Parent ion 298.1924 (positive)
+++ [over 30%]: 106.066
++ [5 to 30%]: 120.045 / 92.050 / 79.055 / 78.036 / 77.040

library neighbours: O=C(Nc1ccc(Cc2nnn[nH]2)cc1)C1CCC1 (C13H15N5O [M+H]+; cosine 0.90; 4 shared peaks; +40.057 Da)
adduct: [M+H]+
neutral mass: 297.1841
formula: C18H23N3O
fragments: 120.045 C7H6NO+; 106.066 C7H8N+; 92.050 C6H6N+; 79.055 C6H7+; 77.040 C6H5+
diagnostic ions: 77.040 = phenyl
smiles: CCN(CC)C(=O)c1ccc(NCc2cccnc2C)cc1
instrument: Bruker timsTOF Pro 2
collision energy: 60 eV
ccs: 179.0
